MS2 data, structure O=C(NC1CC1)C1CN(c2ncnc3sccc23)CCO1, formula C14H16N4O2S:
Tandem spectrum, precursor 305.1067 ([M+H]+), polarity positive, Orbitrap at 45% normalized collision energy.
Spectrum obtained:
44.0494 3 C2H6N+
68.0493 5 C4H6N+
140.0163 4
151.0323 10
164.0276 10 C7H6N3S+
176.0278 7 C8H6N3S+
177.0116 2 C8H5N2OS+
178.0433 55 C8H8N3S+
192.0226 6 C8H6N3OS+
192.0589 12 C9H10N3S+
195.0219 2
202.0433 2 C10H8N3S+
220.0540 100 C10H10N3OS+
305.1068 20 C14H17N4O2S+
